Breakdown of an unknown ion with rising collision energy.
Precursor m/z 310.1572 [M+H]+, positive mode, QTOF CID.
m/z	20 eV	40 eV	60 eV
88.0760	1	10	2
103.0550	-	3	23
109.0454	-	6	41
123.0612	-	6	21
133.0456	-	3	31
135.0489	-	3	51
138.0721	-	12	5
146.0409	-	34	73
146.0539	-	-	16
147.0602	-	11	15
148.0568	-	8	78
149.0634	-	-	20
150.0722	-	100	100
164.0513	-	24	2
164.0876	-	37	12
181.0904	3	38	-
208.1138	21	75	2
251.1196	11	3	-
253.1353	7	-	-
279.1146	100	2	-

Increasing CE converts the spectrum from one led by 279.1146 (C14H16FN2O3+) to one led by 150.0722 (C9H9FN+).
1. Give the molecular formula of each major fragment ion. 279.1146 C14H16FN2O3+, 251.1196 C13H16FN2O2+, 208.1138 C12H15FNO+, 181.0904 C10H12FNO+, 164.0876 C10H11FN+, 164.0513 C9H7FNO+, 150.0722 C9H9FN+, 148.0568 C9H7FN+
2. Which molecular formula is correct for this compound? C15H20FN3O3
3. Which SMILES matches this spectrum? CNC(=O)NC(=O)C(C)N1CCOC(c2cccc(F)c2)C1
